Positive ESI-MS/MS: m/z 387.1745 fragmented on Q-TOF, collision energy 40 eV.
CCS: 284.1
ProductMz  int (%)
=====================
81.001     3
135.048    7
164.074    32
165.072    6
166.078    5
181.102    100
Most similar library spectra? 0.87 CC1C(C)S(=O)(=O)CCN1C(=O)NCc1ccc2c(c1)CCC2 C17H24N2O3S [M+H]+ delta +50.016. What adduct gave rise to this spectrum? [M+H]+. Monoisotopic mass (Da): 386.1664. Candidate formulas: C21H26N2O3S (+2.1 ppm), C12H31N6O2PS2 (-4.0 ppm), C13H23ClN10O2 (-5.6 ppm); 100 CHNOPSFCl formulas within 10 ppm. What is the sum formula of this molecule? C21H26N2O3S. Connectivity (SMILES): Cc1cc(CNC(=O)N2CCS(=O)(=O)CC(C)C2)ccc1-c1ccccc1.
